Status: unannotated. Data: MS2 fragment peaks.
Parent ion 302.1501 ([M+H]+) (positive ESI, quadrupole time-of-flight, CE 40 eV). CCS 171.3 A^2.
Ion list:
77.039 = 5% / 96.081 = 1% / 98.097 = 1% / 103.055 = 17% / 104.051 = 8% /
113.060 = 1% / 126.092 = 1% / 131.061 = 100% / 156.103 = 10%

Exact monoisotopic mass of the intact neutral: 301.1426. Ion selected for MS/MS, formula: C16H20N3O3+. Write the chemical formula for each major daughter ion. 156.103 C8H14NO2+; 131.061 C8H7N2+; 104.051 C7H6N+. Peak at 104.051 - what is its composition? C7H6N+. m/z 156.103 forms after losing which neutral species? C8H6N2O. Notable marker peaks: 77.039 = phenyl. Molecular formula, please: C16H19N3O3. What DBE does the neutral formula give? 9. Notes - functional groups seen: carboxylic acid; amide; benzene ring; piperidine; pyrazole. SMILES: CC1CN(C(=O)Cn2ncc3ccccc32)CCC1C(=O)O. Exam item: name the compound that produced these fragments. 1-[2-(1H-indazol-1-yl)acetyl]-3-methylpiperidine-4-carboxylic acid.
